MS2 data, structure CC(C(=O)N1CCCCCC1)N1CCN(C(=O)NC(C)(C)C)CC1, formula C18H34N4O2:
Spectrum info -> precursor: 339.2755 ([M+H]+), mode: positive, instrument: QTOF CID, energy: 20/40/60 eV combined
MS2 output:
strong (>30%): 240.208 113.108
medium (5-30%): 212.177 339.277 84.082
CCS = 192.6
